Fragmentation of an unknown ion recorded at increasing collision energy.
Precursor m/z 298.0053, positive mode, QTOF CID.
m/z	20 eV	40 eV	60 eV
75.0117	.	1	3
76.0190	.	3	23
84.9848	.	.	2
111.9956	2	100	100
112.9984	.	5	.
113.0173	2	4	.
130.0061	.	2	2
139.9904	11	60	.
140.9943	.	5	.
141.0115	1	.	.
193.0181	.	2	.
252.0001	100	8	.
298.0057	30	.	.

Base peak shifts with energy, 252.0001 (C10H7ClN3OS+) first, then 111.9956 (C5H3ClN+) at the top of the ramp.
Which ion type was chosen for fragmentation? [M+H]+. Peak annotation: 252.0001 C10H7ClN3OS+, 139.9904 C6H3ClNO+, 111.9956 C5H3ClN+, 76.0190 C5H2N+. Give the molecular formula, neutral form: C11H8ClN3O3S. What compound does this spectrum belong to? 2-[2-(5-chloropyridine-2-amido)-1,3-thiazol-4-yl]acetic acid. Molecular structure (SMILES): O=C(O)Cc1csc(NC(=O)c2ccc(Cl)cn2)n1.
